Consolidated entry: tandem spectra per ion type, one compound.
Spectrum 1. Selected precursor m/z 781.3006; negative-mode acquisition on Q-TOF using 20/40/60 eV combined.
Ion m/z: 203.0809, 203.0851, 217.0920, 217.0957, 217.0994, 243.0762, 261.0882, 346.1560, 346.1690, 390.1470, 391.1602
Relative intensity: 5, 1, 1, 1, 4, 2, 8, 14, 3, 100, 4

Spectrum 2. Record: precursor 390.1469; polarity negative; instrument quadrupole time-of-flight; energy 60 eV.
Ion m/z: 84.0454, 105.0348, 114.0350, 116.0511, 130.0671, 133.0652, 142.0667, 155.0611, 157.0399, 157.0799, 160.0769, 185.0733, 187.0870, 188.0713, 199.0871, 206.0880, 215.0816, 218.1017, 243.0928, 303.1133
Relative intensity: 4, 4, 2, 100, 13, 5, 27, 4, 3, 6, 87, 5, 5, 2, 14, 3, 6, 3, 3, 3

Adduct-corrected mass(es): 391.1539 from 781.3006 as [2M-H]-; 391.1542 from 390.1469 as [M-H]-.
Which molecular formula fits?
C22H21N3O4
Peak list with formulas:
from the [M-H]- precursor, 199.0871 C12H11N2O-; 160.0769 C10H10NO-; 142.0667 C10H8N-; 130.0671 C9H8N-; 116.0511 C8H6N-
What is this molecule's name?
(2S)-3-(1H-indol-3-yl)-2-{[4-(2-oxopyrrolidin-1-yl)phenyl]formamido}propanoic acid
What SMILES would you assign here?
O=C(NC(Cc1c[nH]c2ccccc12)C(=O)O)c1ccc(N2CCCC2=O)cc1
